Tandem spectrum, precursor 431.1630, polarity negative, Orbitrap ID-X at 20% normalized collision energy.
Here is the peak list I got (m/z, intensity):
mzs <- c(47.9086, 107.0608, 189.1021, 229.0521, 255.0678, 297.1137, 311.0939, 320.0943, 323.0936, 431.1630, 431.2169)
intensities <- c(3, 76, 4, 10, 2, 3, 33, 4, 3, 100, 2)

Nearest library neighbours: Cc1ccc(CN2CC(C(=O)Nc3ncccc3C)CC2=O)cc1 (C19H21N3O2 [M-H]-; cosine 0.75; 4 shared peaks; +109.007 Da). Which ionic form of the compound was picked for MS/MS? [M-H]-. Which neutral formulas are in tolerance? C23H29O6P (+0.2 ppm), C23H21FN6O2 (-1.7 ppm), C21H30ClFO6 (-2.8 ppm), C14H24N8O8 (-3.3 ppm), C17H27Cl2FN8 (-3.9 ppm); 93 CHNOPSFCl formulas within 5 ppm. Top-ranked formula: C23H21FN6O2. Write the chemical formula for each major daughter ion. 107.0608 C6H7N2-. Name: 1-[3-(4-fluorophenyl)-[1,2]oxazolo[5,4-d]pyrimidin-4-yl]-N-(6-methylpyridin-2-yl)piperidine-3-carboxamide. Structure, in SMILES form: Cc1cccc(NC(=O)C2CCCN(c3ncnc4onc(-c5ccc(F)cc5)c34)C2)n1.
